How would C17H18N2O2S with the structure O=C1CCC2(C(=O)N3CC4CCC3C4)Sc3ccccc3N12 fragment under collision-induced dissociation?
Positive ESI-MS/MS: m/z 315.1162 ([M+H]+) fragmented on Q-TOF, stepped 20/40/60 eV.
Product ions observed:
81.070;4 C6H9+
109.011;10 C6H5S+
126.092;11 C7H12NO+
148.022;28 C8H6NS+
162.038;31 C9H8NS+
190.033;100 C10H8NOS+
192.030;6
315.117;11 C17H19N2O2S+
Ion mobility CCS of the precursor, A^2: 168.2
